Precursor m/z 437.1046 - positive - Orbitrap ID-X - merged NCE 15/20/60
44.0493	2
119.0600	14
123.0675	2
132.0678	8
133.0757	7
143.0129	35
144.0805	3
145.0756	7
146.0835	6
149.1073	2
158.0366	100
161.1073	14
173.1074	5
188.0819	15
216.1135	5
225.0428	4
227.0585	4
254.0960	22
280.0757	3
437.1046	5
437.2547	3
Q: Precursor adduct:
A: [M+H]+
Q: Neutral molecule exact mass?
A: 436.0972
Q: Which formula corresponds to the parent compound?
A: C19H21ClN4O4S
Q: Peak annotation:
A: 254.0960 C11H16N3O2S+; 188.0819 C10H10N3O+; 158.0366 C7H9ClNO+
Q: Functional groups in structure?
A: methoxy, aniline nitrogen, sulfonamide, urea, benzene ring, aryl chloride
Q: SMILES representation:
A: O(C)c1ccc(Cl)cc1NC(=O)NCCN1c2ccccc2N(C2CC2)S1(=O)=O
